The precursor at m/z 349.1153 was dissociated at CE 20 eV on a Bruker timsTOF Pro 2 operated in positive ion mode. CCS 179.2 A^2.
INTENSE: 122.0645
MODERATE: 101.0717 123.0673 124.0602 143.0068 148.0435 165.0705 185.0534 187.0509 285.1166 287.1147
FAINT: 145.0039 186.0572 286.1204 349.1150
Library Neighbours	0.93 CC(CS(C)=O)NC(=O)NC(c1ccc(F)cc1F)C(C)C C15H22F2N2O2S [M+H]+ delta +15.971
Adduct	[M+H]+
Formula	C15H22ClFN2O2S
Fragments	285.1166 C14H19ClFN2O+; 185.0534 C10H11ClF+; 148.0435 C5H10NO2S+; 122.0645 C4H12NOS+; 101.0717 C4H9N2O+
Rdbe	5
Groups	urea, benzene ring, aryl fluoride, aryl chloride
Smiles	C(C)(CNC(=O)NC(c1ccc(Cl)cc1F)C(C)C)S(C)=O
Name	1-[1-(4-chloro-2-fluorophenyl)-2-methylpropyl]-3-(2-methanesulfinylpropyl)urea
